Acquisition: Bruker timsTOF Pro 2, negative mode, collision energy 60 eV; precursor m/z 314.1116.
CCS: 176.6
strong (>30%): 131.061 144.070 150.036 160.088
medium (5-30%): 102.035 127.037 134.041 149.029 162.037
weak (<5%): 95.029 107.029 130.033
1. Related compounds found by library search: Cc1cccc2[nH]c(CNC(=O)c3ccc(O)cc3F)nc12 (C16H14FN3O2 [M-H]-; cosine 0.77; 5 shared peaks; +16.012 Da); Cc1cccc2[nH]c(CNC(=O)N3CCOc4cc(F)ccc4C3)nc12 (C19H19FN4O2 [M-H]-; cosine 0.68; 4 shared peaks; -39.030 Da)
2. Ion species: [M-H]-
3. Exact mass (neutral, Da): 315.1183
4. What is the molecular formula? C17H15F2N3O
5. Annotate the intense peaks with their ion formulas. 160.088 C9H10N3-; 150.036 C8H5FNO-; 131.061 C8H7N2-
6. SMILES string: Cc1ccc2[nH]c(CNC(=O)Cc3c(F)cccc3F)nc2c1
